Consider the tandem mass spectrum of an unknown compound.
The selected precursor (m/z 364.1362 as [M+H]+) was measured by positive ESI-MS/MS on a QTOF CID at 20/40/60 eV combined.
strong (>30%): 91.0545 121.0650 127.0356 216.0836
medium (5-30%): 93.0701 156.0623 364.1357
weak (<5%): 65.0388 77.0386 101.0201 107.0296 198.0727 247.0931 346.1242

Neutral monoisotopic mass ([M+H]+): 364.1362 - 1.0073 = 363.1289 Da
Even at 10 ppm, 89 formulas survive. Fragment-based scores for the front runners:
C14H17N7O5 -0.5 ppm, 100%
C14H25N3O4S2 +0.8 ppm, 100%
C16H20F3NO5 -1.2 ppm, 100%
C19H19F2NO4 +2.0 ppm, 100%
C13H21N3O9 +3.2 ppm, 100%
Fragment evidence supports C19H19F2NO4 and C14H17N7O5 equally; accepted formula C19H19F2NO4 at +2.0 ppm with RDBE 10.
Annotated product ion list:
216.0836 C10H12F2NO2+, loss of C9H8O2
156.0623 C8H8F2N+, loss of C11H12O4
127.0356 C7H5F2+, loss of C12H15NO4
121.0650 C8H9O+, loss of C11H11F2NO3
91.0545 C7H7+, loss of C12H13F2NO4; benzyl/tropylium
Cleavage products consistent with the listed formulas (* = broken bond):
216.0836 *N(CCC(=O)O)Cc1cccc(F)c1F
156.0623 *CN(*)Cc1cccc(F)c1F
127.0356 *Cc1cccc(F)c1F
121.0650 *Cc1ccccc1OC
This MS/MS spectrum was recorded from COc1ccccc1CC(=O)N(CCC(=O)O)Cc1cccc(F)c1F, which has the formula C19H19F2NO4.
